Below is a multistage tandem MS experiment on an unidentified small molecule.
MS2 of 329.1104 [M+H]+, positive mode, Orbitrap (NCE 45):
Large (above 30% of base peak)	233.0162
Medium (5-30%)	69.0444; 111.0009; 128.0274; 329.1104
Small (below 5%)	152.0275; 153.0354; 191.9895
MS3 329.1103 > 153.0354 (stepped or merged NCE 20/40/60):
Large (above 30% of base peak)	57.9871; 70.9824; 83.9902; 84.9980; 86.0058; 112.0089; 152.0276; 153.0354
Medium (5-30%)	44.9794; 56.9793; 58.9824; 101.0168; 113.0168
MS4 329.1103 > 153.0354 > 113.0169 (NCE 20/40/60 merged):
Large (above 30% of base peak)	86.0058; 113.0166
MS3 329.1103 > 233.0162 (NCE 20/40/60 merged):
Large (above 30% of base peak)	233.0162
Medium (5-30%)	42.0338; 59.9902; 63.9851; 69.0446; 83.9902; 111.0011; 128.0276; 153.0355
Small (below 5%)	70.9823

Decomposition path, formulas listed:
C13H21N4O2S2+ -(C7H14NO2S)-> C6H7N3S+ -(C2H2N)-> C4H5N2S+
C13H21N4O2S2+ -(C7H12)-> C6H9N4O2S2+
Write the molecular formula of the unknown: C13H20N4O2S2. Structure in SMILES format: Cc1nn2c(S(=O)(=O)NC3CCCCCC3)c(C)nc2s1.
